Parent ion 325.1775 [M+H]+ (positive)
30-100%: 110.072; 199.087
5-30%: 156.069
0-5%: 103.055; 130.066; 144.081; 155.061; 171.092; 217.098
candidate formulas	C9H22ClFN10 (+0.2 ppm), C17H20N6O (+1.1 ppm), C12H20F4N6 (+5.1 ppm), C21H24O3 (-7.2 ppm); 33 CHNOPSFCl formulas within 10 ppm
formula	C17H20N6O
precursor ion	C17H21N6O+
smiles	Cc1ccc(-n2nc(C(=O)NC(C)c3ncn(C)n3)cc2C)cc1
name	5-methyl-N-[1-(1-methyl-1H-1,2,4-triazol-3-yl)ethyl]-1-(4-methylphenyl)-1H-pyrazole-3-carboxamide
instrument	Bruker timsTOF Pro 2
collision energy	40 eV
ccs	186.1
